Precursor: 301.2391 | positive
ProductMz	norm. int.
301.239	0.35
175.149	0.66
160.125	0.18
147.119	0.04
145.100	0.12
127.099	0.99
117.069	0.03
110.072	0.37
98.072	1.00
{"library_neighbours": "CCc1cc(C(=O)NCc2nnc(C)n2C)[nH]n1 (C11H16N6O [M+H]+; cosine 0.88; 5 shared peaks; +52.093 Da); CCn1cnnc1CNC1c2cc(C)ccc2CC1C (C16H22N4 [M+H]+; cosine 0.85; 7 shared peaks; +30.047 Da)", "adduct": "[M+H]+", "candidate_formulas": "C18H28N4 (+1.4 ppm), C17H33ClN2 (-4.7 ppm), C17H32O4 (+5.9 ppm), C15H32N4S (-9.8 ppm); 6 CHNOPSFCl formulas within 10 ppm", "formula": "C18H28N4", "smiles": "Cc1nnc(CNC(C)(C)c2ccc(C(C)(C)C)cc2)n1C", "instrument": "Bruker timsTOF Pro 2", "collision_energy": "20/40/60 eV combined", "ccs": "172.7"}
